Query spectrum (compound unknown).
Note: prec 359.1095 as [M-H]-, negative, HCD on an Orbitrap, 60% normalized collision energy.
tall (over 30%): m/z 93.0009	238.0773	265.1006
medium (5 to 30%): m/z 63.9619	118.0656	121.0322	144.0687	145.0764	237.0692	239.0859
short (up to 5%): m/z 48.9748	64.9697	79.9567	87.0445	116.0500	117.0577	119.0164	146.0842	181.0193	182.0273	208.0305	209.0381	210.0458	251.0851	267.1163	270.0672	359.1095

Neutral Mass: 360.1177
Precursor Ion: C15H23N2O4S2-
Fragments: 265.1006 C13H17N2O2S-; 239.0859 C11H15N2O2S-; 238.0773 C11H14N2O2S-; 93.0009 C2H5O2S-; 63.9619 O2S-
Formula: C15H24N2O4S2
Rdbe: 5
Groups: aniline nitrogen, sulfonamide, benzene ring
Smiles: CCS(=O)(=O)N1CCc2ccc(NS(=O)(=O)CC(C)C)cc2C1
